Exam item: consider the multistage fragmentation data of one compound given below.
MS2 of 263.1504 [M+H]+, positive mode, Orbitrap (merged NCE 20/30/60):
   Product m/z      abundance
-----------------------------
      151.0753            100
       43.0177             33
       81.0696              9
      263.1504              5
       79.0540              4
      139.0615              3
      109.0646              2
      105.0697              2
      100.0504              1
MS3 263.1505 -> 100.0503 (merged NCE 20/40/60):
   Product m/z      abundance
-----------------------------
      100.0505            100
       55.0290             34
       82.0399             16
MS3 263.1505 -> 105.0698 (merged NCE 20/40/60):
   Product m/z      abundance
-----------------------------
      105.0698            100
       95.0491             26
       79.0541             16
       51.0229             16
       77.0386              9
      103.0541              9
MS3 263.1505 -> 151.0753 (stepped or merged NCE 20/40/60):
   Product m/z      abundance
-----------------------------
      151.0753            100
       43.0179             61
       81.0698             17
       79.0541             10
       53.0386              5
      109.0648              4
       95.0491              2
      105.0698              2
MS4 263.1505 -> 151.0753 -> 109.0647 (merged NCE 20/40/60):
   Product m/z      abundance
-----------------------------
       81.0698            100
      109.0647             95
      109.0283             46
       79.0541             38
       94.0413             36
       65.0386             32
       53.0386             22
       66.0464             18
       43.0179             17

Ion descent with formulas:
C13H19N4O2+ -(C5H10N4O2)-> C8H9+
C13H19N4O2+ -(C4H8N4)-> C9H11O2+ -(C2H2O)-> C7H9O+
Top-ranked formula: C13H18N4O2. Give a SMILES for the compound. Cc1oc(C(C)C)cc1C(=O)N(C)Cc1ncn[nH]1.
